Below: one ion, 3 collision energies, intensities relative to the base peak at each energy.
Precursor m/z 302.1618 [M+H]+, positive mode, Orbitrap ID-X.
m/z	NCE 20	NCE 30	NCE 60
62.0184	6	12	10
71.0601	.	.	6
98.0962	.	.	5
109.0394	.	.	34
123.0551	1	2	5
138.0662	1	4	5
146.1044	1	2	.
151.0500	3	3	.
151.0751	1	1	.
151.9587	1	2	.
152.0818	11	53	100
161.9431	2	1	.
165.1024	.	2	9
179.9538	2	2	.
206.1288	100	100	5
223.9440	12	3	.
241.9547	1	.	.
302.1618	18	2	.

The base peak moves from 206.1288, C11H16N3O+, at the lowest energy to 152.0818, C7H10N3O+, at the highest.
{"fragments": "206.1288 C11H16N3O+, 152.0818 C7H10N3O+, 109.0394 C5H5N2O+", "formula": "C15H19N5O2", "smiles": "Cn1cnc(N2CCCC(COc3ncccn3)C2)cc1=O"}
